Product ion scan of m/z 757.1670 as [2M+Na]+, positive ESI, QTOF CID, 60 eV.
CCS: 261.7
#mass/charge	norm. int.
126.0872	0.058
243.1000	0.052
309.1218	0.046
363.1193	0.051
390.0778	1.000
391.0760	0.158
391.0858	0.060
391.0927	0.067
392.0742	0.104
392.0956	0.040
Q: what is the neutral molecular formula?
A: C17H18FNO5S
Q: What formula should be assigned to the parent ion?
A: C34H36F2N2NaO10S2+
Q: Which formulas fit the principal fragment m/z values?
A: 126.0872 C5H13NNaO+
Q: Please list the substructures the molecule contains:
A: amide; sulfone; alcohol; benzene ring; furan; aryl fluoride
Q: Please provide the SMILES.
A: O=C(NCC1(O)CCS(=O)(=O)CC1)c1ccc(-c2ccccc2F)o1
